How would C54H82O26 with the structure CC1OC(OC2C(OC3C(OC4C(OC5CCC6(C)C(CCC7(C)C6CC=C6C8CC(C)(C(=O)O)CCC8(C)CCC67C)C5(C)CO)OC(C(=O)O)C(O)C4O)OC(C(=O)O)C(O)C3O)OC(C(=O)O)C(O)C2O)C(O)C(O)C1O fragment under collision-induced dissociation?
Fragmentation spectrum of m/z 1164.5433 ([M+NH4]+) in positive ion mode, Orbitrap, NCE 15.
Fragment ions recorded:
[111.044, 16]
[159.028, 11]
[177.040, 20]
[287.077, 8]
[305.087, 8]
[317.051, 17]
[335.061, 59]
[353.072, 100]
[437.342, 21]
[455.352, 50]
